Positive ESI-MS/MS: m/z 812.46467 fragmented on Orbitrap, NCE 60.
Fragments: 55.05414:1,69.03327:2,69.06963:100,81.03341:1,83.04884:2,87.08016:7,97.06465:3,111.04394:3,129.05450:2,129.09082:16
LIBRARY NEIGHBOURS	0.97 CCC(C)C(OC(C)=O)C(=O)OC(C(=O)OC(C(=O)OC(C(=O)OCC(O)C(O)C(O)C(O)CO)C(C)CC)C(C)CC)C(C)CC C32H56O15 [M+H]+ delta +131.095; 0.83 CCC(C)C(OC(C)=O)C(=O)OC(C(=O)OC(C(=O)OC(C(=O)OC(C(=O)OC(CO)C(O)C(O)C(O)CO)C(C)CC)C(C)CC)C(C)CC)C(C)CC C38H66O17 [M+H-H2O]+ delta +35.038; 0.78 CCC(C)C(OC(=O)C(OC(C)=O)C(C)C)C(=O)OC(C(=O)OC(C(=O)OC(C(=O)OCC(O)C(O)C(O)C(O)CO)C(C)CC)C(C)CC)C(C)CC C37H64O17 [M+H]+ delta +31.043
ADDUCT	[M+NH4]+
FORMULA	C38H66O17
CLASS	Organic acids and derivatives > Carboxylic acids and derivatives > Hexacarboxylic acids and derivatives
SMILES	CCC(C)C(OC(C)=O)C(=O)OC(C(=O)OC(C(=O)OC(C(=O)OC(C(=O)OCC(O)C(O)C(O)C(O)CO)C(C)CC)C(C)CC)C(C)CC)C(C)CC
